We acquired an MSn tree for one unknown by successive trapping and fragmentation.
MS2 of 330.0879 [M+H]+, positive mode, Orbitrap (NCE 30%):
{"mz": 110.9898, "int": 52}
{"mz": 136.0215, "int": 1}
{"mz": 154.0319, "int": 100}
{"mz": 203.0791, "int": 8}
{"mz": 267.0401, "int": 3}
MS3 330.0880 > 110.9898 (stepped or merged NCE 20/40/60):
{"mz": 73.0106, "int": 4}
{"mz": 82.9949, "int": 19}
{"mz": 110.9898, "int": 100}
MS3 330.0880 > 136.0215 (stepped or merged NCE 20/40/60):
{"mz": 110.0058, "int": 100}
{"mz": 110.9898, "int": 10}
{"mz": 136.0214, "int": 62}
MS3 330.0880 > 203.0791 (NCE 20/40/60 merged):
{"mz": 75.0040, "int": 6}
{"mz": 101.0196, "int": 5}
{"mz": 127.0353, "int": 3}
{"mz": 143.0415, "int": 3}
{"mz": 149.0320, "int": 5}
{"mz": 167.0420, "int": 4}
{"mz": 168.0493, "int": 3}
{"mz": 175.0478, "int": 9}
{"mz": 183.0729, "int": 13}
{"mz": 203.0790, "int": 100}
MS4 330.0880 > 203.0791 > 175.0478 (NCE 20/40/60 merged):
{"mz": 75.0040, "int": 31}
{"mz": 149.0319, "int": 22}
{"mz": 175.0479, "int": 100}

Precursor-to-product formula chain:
C14H15F3N3OS+ -(C9H12F3N3)-> C5H3OS+
C14H15F3N3OS+ -(C7H9F3N2O)-> C7H6NS+
C14H15F3N3OS+ -(C5H5NOS)-> C9H10F3N2+ -(C2H4)-> C7H6F3N2+
1. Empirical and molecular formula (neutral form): C14H14F3N3OS
2. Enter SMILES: O=C(NCCn1nc(C(F)(F)F)cc1C1CC1)c1ccsc1
